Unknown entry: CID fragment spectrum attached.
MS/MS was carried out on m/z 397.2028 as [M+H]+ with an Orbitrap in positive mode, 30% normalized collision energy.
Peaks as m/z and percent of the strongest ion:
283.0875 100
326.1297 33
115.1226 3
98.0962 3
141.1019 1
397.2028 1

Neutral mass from [M+H]+: 397.2028 - 1.0073 = 396.1955 Da.
Formula: C22H25FN4O2, -1.6 ppm, RDBE 12 (one of 39 candidates at 5 ppm).
Assign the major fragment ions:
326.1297 C18H17FN3O2+, loss of pyrrolidine (C4H9N)
283.0875 C16H12FN2O2+, loss of C6H14N2
115.1226 C6H15N2+, loss of C16H11FN2O2
Cleaved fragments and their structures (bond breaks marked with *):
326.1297 *CCNC(=O)c1c(C)[nH]c(C=C2C(=O)Nc3ccc(F)cc32)c1C
283.0875 *C(=O)c1c(C)[nH]c(C=C2C(=O)Nc3ccc(F)cc32)c1C
115.1226 *NCCN1CCCC1
Spectrum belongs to Toceranib (C22H25FN4O2); structure given as Cc1[nH]c(C=C2C(=O)Nc3ccc(F)cc32)c(C)c1C(=O)NCCN1CCCC1.
